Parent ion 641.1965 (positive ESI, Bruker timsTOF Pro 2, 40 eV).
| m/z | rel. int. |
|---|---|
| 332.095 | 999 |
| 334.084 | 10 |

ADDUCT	[2M+Na]+
NEUTRAL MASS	309.1035
FORMULA	C15H19NO4S
